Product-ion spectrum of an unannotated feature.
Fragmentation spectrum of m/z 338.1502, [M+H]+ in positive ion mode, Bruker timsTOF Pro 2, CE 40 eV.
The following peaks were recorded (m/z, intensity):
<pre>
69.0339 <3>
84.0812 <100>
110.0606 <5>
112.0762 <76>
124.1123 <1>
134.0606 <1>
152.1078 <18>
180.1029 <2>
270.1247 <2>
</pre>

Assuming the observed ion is [M+H]+, M is 338.1502 - 1.0073 = 337.1429 Da.
Accurate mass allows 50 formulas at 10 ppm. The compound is C19H19N3O3 (+0.8 ppm, 12 rings plus double bonds).
Main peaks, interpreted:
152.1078 C9H14NO+, loss of C10H6N2O2
112.0762 C6H10NO+, loss of C13H10N2O2
110.0606 C6H8NO+, loss of C13H12N2O2
84.0812 C5H10N+, loss of C14H10N2O3; tetrahydropyridinium (piperidine type)
69.0339 C4H5O+, loss of C15H15N3O2
Match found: C19H19N3O3 / O=C(C1CC1)N1CCCC(c2nc(-c3cc4ccccc4o3)no2)C1
